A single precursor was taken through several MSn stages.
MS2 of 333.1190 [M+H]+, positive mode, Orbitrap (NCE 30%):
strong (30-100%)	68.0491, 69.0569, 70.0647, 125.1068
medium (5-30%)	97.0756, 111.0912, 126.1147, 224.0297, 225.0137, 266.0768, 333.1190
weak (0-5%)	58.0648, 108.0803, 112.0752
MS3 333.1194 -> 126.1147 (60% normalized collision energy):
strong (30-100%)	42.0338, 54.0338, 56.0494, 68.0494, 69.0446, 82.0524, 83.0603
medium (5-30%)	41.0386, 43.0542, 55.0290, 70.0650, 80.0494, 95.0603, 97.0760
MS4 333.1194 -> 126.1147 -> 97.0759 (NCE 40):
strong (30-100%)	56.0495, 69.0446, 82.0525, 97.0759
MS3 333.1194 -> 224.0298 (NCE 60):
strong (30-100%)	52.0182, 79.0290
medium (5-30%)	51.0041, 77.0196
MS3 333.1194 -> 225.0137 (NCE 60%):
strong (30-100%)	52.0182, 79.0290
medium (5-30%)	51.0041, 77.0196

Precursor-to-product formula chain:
C13H19F2N4O2S+ -(C6H5F2N2O2S)-> C7H14N2+ -(C2H5)-> C5H9N2+
C13H19F2N4O2S+ -(C7H11N)-> C6H8F2N3O2S+
C13H19F2N4O2S+ -(C4H13FN2)-> C9H6FN2O2S+
- Assigned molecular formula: C13H18F2N4O2S
- Structure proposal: C1C(n2ccc(S(=O)(=O)N(C3CC3)C3CCNC3)n2)C1(F)F
